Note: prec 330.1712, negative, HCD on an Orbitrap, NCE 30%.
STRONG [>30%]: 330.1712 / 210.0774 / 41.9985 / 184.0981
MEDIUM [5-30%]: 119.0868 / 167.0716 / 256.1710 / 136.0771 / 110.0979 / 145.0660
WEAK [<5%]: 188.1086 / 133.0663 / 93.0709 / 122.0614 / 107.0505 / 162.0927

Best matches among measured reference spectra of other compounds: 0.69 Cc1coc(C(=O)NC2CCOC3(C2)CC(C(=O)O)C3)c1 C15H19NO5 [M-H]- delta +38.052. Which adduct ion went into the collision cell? [M-H]-. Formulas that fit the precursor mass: C10H27FN5O4P (0.0 ppm), C19H25NO4 (+0.4 ppm), C9H23F2N7O4 (+1.6 ppm), C12H25N7O2S (-1.7 ppm); 14 CHNOPSFCl formulas within 5 ppm. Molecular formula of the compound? C19H25NO4. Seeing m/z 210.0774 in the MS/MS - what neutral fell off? C9H12. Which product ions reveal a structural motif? 41.9985 = cyanate. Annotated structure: CCc1ccccc1CC(=O)NC1CCOC2(C1)CC(C(=O)O)C2.
